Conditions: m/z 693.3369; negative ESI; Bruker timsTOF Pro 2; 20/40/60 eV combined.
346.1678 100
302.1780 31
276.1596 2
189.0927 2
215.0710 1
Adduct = [2M-H]-
Formula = C19H25NO5
Smiles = CC(C)(C)CN1C(=O)CCC(C(=O)O)C1c1cccc2c1OCCO2
